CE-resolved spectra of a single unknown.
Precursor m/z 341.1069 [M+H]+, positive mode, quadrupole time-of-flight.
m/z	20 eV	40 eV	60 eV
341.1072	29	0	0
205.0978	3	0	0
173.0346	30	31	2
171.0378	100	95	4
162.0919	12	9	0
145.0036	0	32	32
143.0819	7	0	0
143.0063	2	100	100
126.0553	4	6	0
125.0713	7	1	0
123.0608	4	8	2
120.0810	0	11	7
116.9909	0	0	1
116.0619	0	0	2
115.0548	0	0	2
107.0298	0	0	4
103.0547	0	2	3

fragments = 171.0378 C9H9ClF+, 162.0919 C10H12NO+
formula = C16H18ClFN2O3
smiles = CC(C)(C(=O)NCCN1C(=O)CCC1=O)c1ccc(Cl)cc1F
